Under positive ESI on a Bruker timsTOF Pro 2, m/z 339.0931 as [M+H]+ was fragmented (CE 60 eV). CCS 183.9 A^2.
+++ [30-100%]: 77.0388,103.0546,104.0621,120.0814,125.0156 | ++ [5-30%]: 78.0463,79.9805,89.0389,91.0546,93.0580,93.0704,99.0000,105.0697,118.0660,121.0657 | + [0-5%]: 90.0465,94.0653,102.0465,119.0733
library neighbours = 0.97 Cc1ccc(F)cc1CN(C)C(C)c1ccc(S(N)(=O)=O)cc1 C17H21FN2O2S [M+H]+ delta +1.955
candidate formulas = C16H19ClN2O2S (+0.7 ppm), C8H14F4N4O6 (+2.6 ppm), C13H17ClF6O (-4.1 ppm), C11H21F3O4S2 (+7.4 ppm); 102 CHNOPSFCl formulas within 10 ppm
formula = C16H19ClN2O2S
fragments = 125.0156 C7H6Cl+, 120.0814 C8H10N+, 104.0621 C8H8+, 103.0546 C8H7+, 91.0546 C7H7+, 79.9805 H2NO2S+, 78.0463 C6H6+, 77.0388 C6H5+
smiles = CC(c1ccc(S(N)(=O)=O)cc1)N(C)Cc1cccc(Cl)c1
name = 4-(1-{[(3-chlorophenyl)methyl](methyl)amino}ethyl)benzene-1-sulfonamide
